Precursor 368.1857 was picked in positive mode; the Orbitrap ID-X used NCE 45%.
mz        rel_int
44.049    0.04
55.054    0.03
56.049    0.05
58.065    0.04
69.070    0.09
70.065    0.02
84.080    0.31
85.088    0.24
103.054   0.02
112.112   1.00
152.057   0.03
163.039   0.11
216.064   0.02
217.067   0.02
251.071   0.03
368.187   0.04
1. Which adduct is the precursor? [M+H]+
2. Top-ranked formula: C22H25NO4
3. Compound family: Benzophenones
4. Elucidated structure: COC(=O)c1ccccc1C(=O)c1ccc(OCCN2CCCCC2)cc1
5. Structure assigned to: Pitofenone
